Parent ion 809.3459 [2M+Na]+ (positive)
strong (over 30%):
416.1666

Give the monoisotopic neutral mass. 393.1776. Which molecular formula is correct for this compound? C19H22F3N5O. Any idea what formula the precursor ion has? C38H44F6N10NaO2+. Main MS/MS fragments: 416.1666 C19H22F3N5NaO+. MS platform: Bruker timsTOF Pro 2. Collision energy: 20 eV. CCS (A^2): 275.2.
